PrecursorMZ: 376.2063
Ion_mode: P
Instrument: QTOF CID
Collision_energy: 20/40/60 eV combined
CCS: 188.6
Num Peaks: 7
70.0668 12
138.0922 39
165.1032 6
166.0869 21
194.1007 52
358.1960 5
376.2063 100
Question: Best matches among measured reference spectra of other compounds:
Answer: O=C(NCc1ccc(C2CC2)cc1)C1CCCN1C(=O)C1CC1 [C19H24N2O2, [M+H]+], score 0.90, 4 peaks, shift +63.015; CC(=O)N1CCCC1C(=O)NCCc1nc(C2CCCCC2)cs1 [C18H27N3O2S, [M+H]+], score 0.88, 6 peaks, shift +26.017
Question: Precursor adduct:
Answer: [M+H]+
Question: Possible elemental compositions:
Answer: C20H29N3O2S (+2.6 ppm), C17H27F2N3O4 (+5.5 ppm), C17H31Cl2N5 (+9.0 ppm); 57 CHNOPSFCl formulas within 10 ppm
Question: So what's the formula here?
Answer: C20H29N3O2S
Question: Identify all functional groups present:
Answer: amide, pyrrolidine, thiazole
Question: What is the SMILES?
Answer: O=C(NCCc1nc(C2CCCCC2)cs1)C1CCCN1C(=O)C1CC1
